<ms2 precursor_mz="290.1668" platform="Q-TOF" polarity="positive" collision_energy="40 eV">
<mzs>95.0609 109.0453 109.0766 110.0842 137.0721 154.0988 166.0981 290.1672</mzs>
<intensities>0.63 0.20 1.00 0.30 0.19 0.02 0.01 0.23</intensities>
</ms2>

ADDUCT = [M+H]+
NEUTRAL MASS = 289.1590
PRECURSOR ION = C16H21FN3O+
FRAGMENTS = 137.0721 C7H9N2O+, 110.0842 C6H10N2+, 109.0766 C6H9N2+, 109.0453 C7H6F+, 95.0609 C5H7N2+
DIAGNOSTIC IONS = 109.0453 = fluorobenzyl
FORMULA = C16H20FN3O
RDBE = 8
GROUPS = amide; benzene ring; imidazole; aryl fluoride
SMILES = CC(CNC(=O)CCc1cncn1C)c1ccc(F)cc1
